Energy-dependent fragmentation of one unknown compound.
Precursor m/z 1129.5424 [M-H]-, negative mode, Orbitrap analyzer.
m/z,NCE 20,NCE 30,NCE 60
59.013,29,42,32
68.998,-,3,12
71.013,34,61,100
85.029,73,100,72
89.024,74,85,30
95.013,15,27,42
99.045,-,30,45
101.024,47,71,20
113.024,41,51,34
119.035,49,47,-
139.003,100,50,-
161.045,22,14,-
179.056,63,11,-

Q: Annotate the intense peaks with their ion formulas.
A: 179.056 C6H11O6-, 161.045 C6H9O5-, 119.035 C4H7O4-, 113.024 C5H5O3-, 101.024 C4H5O3-, 99.045 C5H7O2-, 95.013 C5H3O2-, 89.024 C3H5O3-
Q: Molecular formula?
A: C55H86O24
Q: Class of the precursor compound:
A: Lipids and lipid-like molecules > Prenol lipids > Terpene glycosides
Q: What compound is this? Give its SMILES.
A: CC=C(C)C(=O)OC1C(O)C2(COC(C)=O)C(O)CC3(C)C(=CCC4C5(C)CCC(OC6OC(C(=O)O)C(OC7OC(CO)C(O)C(O)C7O)C(O)C6OC6OC(CO)C(O)C(O)C6O)C(C)(CO)C5CCC43C)C2CC1(C)C
Q: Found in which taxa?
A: Aesculus chinensis, Aesculus hippocastanum
